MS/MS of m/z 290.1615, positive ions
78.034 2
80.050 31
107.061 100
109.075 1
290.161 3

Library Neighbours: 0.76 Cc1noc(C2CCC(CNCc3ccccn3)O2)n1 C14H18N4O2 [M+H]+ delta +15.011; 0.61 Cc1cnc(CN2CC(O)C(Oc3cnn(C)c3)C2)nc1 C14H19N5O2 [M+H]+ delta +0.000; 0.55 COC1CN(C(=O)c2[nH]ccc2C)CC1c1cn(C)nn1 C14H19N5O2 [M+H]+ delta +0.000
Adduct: [M+H]+
Formula: C14H19N5O2
Groups: tertiary amine; pyridine; morpholine
Smiles: Cc1noc(C2CN(Cc3cccnc3N)CC(C)O2)n1
Instrument: Bruker timsTOF Pro 2
Collision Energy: stepped 20/40/60 eV
Ccs: 172.6
